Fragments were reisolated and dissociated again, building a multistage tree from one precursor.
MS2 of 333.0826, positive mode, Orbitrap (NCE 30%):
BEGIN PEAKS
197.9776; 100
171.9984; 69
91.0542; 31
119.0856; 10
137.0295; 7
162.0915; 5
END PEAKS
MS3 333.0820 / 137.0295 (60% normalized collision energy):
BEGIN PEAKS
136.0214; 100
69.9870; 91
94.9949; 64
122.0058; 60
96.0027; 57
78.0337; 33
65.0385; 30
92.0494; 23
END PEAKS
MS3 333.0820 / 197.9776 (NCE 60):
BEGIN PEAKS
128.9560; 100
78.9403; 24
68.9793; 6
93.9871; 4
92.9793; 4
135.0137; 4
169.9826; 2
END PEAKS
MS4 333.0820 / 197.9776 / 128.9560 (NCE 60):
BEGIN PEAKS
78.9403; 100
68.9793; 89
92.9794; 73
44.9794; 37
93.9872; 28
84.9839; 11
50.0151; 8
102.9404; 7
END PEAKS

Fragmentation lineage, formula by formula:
C17H18ClN2OS+, minus C10H11ClNO gives C7H7NS+
C17H18ClN2OS+, minus C9H13N gives C8H5ClNOS+
Adduct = [M+H]+
Formula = C17H17ClN2OS
Smiles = CC(CNC(=O)c1cc2sc(Cl)cc2n1C)c1ccccc1
